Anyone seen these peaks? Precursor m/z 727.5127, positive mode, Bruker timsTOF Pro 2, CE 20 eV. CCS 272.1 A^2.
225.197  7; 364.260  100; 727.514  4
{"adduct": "[2M+H]+", "formula": "C20H33N3O3", "fragments": "364.260 C20H34N3O3+; 225.197 C13H25N2O+", "smiles": "CC1CN(C(=O)C2CCNC(=O)CC2)CC1NC(=O)CC1CCCCC1", "name": "rac-2-cyclohexyl-N-[(3R,4S)-4-methyl-1-(7-oxoazepane-4-carbonyl)pyrrolidin-3-yl]acetamide"}
